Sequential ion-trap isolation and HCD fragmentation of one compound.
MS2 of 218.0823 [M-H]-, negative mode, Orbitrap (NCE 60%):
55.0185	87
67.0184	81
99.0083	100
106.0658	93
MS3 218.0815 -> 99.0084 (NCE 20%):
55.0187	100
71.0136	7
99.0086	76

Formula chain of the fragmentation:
C12H12NO3- -(C8H9N)-> C4H3O3-
FORMULA	C12H13NO3
SMILES	Cc1ccccc1N1CC(C(=O)O)CC1=O
